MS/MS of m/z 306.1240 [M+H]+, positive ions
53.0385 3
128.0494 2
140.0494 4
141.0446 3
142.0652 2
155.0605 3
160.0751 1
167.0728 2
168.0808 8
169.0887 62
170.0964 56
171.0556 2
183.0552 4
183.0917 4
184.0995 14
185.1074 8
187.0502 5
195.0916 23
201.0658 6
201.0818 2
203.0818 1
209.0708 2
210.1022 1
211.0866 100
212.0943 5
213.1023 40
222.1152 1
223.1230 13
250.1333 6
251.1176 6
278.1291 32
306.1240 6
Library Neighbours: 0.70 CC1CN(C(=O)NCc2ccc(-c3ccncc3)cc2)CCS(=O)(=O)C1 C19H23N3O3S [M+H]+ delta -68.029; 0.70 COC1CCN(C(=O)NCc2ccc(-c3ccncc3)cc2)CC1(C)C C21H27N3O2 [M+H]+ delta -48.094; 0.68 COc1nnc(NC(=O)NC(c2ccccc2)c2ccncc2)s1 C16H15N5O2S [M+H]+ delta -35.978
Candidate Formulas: C11H20F4NO2P (-0.2 ppm), C18H15N3O2 (+1.0 ppm), C8H13F2N9O2 (+2.3 ppm), C15H19ClF3N (+3.0 ppm); 19 CHNOPSFCl formulas within 5 ppm
Formula: C18H15N3O2
Smiles: O=C(NN=Cc1ccoc1)c1cc(C2CC2)nc2ccccc12
Instrument: Orbitrap ID-X
Collision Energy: NCE 45
